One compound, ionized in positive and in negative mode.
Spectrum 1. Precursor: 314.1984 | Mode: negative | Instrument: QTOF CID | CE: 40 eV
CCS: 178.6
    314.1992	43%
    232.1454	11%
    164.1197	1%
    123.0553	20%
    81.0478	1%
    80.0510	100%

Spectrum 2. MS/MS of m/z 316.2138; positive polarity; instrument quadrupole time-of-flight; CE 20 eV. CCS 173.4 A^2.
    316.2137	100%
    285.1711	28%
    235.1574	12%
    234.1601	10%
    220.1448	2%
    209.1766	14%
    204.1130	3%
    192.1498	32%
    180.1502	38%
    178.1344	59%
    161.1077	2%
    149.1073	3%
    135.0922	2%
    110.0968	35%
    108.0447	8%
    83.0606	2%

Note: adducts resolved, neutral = 315.2057 from 314.1984 as [M-H]-; 315.2065 from 316.2138 as [M+H]+.
Q: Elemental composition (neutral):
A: C17H25N5O
Q: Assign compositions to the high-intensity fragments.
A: from the [M-H]- precursor, 232.1454 C13H18N3O-, 123.0553 C6H7N2O-, 80.0510 C5H6N-
Q: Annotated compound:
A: 3-methyl-N-{[(2R,3S)-1-methyl-2-(1-methyl-1H-pyrazol-5-yl)piperidin-3-yl]methyl}-1H-pyrrole-2-carboxamide
Q: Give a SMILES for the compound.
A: Cc1cc[nH]c1C(=O)NCC1CCCN(C)C1c1ccnn1C
